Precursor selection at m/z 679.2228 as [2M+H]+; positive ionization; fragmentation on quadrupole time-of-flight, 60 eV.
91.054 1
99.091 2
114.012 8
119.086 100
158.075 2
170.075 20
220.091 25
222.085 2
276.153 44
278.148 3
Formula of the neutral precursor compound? C15H21N3O2S2. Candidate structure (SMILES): Cc1cccc(C)c1CS(=O)(=O)c1nnc(NCC(C)C)s1.
